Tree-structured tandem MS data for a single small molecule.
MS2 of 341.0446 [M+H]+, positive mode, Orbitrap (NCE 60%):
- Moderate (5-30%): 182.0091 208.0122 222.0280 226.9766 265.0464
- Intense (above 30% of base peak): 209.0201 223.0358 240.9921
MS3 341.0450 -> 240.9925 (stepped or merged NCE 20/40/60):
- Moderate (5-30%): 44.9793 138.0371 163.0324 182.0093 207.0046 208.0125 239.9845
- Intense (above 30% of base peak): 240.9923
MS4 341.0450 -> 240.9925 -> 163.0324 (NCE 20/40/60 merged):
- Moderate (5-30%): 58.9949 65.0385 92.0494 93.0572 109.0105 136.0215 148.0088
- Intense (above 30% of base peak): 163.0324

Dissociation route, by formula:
C14H17N2O2S3+ -(C5H8O2)-> C9H9N2S3+ -(CH2S2)-> C8H7N2S+
FORMULA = C14H16N2O2S3
NAME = 1-({5,6-dimethyl-2-[(2-oxopropyl)sulfanyl]thieno[2,3-d]pyrimidin-4-yl}sulfanyl)acetone
SMILES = CC(=O)CSc1nc(SCC(C)=O)c2c(C)c(C)sc2n1
